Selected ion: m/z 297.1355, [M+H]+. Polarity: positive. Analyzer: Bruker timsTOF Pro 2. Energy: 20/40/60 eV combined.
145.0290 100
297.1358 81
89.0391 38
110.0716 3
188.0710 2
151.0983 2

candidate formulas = C16H16N4O2 (+3.0 ppm), C12H24O6S (-3.8 ppm), C11H22FN2O4P (-6.4 ppm), C13H20N4O2S (-8.4 ppm), C11H14F2N8 (-9.2 ppm); 29 CHNOPSFCl formulas within 10 ppm
formula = C16H16N4O2
fragments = 145.0290 C9H5O2+, 89.0391 C7H5+
smiles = CCc1nnc2n1CCN(C(=O)c1cc3ccccc3o1)C2
name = 7-(1-benzofuran-2-carbonyl)-3-ethyl-5H,6H,7H,8H-[1,2,4]triazolo[4,3-a]pyrazine
